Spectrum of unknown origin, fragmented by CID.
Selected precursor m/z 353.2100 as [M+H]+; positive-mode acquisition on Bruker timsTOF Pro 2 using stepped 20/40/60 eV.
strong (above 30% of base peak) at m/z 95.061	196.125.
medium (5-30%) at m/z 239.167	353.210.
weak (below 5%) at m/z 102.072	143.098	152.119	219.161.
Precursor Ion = C16H26FN6O2+
Formula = C16H25FN6O2
Rdbe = 7
Smiles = C(OC)c1nc(CN(C)CC2CC(F)CN2Cc2ccnn2C)no1
